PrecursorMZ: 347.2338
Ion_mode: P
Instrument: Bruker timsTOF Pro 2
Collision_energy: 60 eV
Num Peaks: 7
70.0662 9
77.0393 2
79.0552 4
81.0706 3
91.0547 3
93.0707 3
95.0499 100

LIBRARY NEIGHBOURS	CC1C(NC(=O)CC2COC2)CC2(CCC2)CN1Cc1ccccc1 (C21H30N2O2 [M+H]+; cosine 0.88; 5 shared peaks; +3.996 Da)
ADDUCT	[M+H]+
NEUTRAL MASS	346.2256
CANDIDATE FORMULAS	C20H30N2O3 (+2.5 ppm), C18H32F2N2S (+3.2 ppm), C20H30F4 (-5.3 ppm), C25H30O (-9.1 ppm); 20 CHNOPSFCl formulas within 10 ppm
FORMULA	C20H30N2O3
FRAGMENTS	95.0499 C6H7O+; 93.0707 C7H9+; 91.0547 C7H7+; 79.0552 C6H7+; 70.0662 C4H8N+
RDBE	7
SMILES	Cc1ccc(CN(C(=O)NC2CCOC3(CCCCC3)C2)C2CC2)o1
